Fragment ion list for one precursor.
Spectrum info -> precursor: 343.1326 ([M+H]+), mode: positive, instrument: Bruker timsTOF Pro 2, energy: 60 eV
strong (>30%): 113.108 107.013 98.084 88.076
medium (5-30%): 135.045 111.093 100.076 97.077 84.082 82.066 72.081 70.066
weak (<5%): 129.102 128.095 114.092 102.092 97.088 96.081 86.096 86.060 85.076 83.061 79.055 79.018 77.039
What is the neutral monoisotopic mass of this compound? 342.1249
Which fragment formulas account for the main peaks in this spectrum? 113.108 C6H13N2+; 107.013 C6H3O2+; 98.084 C5H10N2+; 97.077 C5H9N2+; 88.076 C4H10NO+; 84.082 C5H10N+; 82.066 C5H8N+; 70.066 C4H8N+
Formula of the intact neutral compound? C15H22N2O5S
Rings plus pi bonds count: 6
Best-matching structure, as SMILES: c1ccc2c(c1S(=O)(=O)N1CCN(CCO)CC1C)OCCO2
